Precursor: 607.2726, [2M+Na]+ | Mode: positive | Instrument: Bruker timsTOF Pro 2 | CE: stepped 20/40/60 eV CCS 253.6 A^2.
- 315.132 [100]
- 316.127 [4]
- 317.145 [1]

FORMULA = C15H20N2O4
